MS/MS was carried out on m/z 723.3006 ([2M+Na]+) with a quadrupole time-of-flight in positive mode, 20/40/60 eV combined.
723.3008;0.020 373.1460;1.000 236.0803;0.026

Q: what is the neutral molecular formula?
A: C17H20F2N4O2
Q: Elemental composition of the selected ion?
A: C34H40F4N8NaO4+
